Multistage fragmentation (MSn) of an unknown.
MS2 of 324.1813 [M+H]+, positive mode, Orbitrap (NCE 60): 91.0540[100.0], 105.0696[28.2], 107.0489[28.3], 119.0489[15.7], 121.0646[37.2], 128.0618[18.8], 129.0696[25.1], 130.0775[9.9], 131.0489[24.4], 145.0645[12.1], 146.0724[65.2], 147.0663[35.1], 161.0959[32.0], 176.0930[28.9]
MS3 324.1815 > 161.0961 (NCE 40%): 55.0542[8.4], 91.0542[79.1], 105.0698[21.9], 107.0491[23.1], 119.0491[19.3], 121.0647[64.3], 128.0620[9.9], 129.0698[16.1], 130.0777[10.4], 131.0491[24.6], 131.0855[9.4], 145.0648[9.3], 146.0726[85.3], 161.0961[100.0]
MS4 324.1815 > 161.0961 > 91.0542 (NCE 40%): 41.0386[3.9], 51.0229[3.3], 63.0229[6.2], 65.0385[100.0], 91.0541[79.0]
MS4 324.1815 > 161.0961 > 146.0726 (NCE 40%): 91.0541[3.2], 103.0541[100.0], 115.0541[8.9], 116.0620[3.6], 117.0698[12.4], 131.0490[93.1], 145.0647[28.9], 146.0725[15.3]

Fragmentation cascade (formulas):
C18H22N5O+ -(C7H9N5)-> C11H13O+ -(C4H6O)-> C7H7+
C18H22N5O+ -(C7H9N5)-> C11H13O+ -(CH3)-> C10H10O+
1. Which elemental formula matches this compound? C18H21N5O
2. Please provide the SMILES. COc1cccc(C2CCCN2c2nc(C)nc3c2cnn3C)c1
